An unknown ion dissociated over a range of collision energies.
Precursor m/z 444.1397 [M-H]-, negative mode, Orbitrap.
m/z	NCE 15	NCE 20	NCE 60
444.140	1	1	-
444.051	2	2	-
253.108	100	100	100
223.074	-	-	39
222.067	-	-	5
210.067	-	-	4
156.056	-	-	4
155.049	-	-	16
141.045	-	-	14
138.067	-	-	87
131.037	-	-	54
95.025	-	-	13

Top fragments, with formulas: 253.108 C14H13N4O-, 141.045 C9H5N2-, 138.067 C6H8N3O-, 95.025 C4H3N2O-. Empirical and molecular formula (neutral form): C20H18F3N7O2. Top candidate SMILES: FC(F)(F)c1cc(NC(=O)n2ccc3cc(Oc4cc(CNC)ncn4)ccc32)nn1C. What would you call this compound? Acrizanib.
